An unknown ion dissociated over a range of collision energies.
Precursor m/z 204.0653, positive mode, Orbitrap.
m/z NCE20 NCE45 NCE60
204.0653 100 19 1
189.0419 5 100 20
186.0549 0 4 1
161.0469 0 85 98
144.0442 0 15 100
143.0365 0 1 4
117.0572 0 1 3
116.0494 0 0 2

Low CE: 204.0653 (C11H10NO3+) most intense. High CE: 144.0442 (C9H6NO+) most intense.
Question: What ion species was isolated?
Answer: [M+H]+
Question: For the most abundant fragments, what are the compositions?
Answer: 189.0419 C10H7NO3+, 161.0469 C9H7NO2+, 144.0442 C9H6NO+
Question: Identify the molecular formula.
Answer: C11H9NO3
Question: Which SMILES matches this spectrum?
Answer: C(=O)(O)c1ccc(OC)c2ccncc12
